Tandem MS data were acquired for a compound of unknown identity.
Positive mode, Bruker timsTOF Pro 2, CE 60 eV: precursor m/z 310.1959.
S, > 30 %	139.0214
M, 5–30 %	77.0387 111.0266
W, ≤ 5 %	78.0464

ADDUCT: [M+H]+
FORMULA: C16H27N3OS
SMILES: C1CN(CC(C)CNC(=O)c2cc(C)sc2C)CCN1C
NAME: 2,5-dimethyl-N-[2-methyl-3-(4-methylpiperazin-1-yl)propyl]thiophene-3-carboxamide
